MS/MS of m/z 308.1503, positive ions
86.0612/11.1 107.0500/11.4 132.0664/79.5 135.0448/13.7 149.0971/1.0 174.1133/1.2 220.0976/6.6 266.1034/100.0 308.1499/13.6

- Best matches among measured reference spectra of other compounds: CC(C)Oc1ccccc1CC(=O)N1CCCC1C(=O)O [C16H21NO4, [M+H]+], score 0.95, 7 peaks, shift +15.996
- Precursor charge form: [M+H]+
- Neutral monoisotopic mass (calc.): 307.1420
- Formula: C16H21NO5
- Note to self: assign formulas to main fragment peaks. 266.1034 C13H16NO5+; 135.0448 C8H7O2+; 132.0664 C5H10NO3+
- Inferred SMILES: CC(C)Oc1ccccc1CC(=O)N1CCOC(C(=O)O)C1
- Molecule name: 4-{2-[2-(propan-2-yloxy)phenyl]acetyl}morpholine-2-carboxylic acid
- Instrument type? Bruker timsTOF Pro 2
- Collision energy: 20 eV
- CCS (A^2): 169.3
